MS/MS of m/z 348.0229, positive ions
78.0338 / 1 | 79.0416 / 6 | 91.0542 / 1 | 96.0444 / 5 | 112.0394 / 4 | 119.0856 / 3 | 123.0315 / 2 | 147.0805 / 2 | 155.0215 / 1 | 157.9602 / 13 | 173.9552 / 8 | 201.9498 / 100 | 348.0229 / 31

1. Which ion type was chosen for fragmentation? [M+H]+
2. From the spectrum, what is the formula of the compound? C16H14BrNO3
3. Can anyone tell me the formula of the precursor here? C16H15BrNO3+
4. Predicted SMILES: CC(OC(=O)c1ccc(Br)cn1)C(=O)c1ccc(C)cc1
5. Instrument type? Orbitrap ID-X
6. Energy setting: stepped or merged NCE 20/30/60
